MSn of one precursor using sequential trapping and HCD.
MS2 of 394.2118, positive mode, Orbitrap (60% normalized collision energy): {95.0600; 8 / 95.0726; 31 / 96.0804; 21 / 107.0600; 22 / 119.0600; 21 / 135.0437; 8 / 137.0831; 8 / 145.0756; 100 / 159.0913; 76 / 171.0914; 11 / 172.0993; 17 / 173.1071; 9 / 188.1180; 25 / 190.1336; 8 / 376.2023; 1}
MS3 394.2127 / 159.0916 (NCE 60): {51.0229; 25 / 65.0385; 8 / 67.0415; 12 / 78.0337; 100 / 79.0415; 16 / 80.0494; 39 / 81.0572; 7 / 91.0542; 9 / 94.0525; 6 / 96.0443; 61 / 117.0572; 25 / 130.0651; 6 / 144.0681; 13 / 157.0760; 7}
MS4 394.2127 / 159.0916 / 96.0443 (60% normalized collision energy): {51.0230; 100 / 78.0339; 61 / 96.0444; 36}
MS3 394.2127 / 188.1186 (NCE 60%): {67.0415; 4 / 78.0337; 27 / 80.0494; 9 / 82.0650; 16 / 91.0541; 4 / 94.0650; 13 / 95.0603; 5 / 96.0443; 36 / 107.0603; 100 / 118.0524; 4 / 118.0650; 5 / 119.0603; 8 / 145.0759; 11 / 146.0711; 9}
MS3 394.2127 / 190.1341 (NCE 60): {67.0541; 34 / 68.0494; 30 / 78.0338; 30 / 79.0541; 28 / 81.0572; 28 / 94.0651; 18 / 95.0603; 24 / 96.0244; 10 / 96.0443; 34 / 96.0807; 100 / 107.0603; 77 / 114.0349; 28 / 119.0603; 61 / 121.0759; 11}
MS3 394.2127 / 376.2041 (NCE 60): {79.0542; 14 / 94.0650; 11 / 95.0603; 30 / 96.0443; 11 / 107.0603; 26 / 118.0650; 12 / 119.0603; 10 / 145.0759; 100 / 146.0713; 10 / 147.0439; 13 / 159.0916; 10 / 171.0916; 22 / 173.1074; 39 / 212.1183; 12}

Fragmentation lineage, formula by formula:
C23H28N3O3+, minus C13H17NO3 gives C10H11N2+
C23H28N3O3+, minus C12H14O3 gives C11H14N3+
C23H28N3O3+, minus C12H12O3 gives C11H16N3+
C23H28N3O3+, minus H2O gives C23H26N3O2+
{"adduct": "[M+H]+", "formula": "C23H27N3O3", "smiles": "CC1(C)Cc2cccc(OCC(=O)N3CCC4CN(c5ccccn5)CC43)c2O1"}
